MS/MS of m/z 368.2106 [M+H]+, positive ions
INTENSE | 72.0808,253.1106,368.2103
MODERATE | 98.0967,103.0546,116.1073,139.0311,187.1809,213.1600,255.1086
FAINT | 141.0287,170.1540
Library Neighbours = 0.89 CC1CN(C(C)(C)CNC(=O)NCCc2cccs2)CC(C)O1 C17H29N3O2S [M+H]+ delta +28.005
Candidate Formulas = C19H30ClN3O2 (+1.8 ppm), C17H34FNO2S2 (+5.0 ppm), C9H25F4N9O2 (-9.3 ppm); 36 CHNOPSFCl formulas within 10 ppm
Formula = C19H30ClN3O2
Groups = tertiary amine, urea, benzene ring, morpholine, aryl chloride
Smiles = c1cc(Cl)cc(CCNC(=O)NCC(C)(C)N2CC(C)OC(C)C2)c1
Instrument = Bruker timsTOF Pro 2
Collision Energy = 20/40/60 eV combined
Ccs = 183.6
